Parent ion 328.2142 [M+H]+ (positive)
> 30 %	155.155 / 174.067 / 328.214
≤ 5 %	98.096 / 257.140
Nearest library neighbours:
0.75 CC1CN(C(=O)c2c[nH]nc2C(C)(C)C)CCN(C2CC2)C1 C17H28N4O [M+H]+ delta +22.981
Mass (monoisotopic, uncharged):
327.2059
Formula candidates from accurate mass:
C16H30N3O2P (-2.0 ppm), C18H25N5O (+3.1 ppm), C18H33NS2 (+4.5 ppm), C15H31F2NO2S (+7.8 ppm); 16 CHNOPSFCl formulas within 10 ppm
What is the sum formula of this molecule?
C18H25N5O
Identify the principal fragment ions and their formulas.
174.067 C9H8N3O+; 155.155 C9H19N2+
Unsaturation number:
9
Translate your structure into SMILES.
CC1CN(C(=O)c2c[nH]cc2-c2cnn(C)c2)CCN(C2CC2)C1
Instrument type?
Bruker timsTOF Pro 2
Energy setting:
20 eV
CCS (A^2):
172.4
